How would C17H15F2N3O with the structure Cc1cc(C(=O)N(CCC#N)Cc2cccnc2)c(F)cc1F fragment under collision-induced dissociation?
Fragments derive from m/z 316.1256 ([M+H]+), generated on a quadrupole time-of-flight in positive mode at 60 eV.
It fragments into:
155.031   100 "C8H5F2O+"; 127.036   93 "C7H5F2+"; 92.050   30 "C6H6N+"; 93.058   29 "C6H7N+"
101.020   14; 107.029   13 "C7H4F+"; 65.038   6; 115.055   5
154.047   5 "C8H6F2N+"; 107.061   3 "C6H7N2+"; 80.050   3 "C5H6N+"; 142.065   3
134.040   2
